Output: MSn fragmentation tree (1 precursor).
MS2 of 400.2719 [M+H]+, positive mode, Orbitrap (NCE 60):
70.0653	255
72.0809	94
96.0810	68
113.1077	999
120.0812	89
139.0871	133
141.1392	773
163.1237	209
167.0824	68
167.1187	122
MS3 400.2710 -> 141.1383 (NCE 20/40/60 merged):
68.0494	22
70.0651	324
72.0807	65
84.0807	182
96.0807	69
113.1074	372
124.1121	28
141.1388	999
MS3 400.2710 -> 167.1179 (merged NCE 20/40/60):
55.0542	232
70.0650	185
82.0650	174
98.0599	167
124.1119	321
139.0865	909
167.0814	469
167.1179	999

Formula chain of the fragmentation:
C22H34N5O2+ -(C14H17N3O2)-> C8H17N2+
C22H34N5O2+ -(C13H19N3O)-> C9H15N2O+
Question: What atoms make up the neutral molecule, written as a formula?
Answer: C22H33N5O2
Question: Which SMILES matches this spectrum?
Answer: O=C(CCNC(=O)N1CCC(N2CCCC2)C1)N1CCN(c2ccccc2)CC1
